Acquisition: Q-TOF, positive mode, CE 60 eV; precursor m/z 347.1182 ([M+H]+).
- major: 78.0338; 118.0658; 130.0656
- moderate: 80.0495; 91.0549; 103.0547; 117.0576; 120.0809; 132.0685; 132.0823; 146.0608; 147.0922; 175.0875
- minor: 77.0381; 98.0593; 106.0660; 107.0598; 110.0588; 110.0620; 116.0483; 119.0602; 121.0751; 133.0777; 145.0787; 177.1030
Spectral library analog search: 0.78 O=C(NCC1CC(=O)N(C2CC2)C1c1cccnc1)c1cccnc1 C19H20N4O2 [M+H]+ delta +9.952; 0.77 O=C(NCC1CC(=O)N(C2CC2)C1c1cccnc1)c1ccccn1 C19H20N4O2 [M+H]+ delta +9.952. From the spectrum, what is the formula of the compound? C16H18N4O3S. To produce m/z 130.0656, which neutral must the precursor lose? C7H11N3O3S. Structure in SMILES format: CN1C(=O)CC(CNS(=O)(=O)c2cccnc2)C1c1cccnc1.
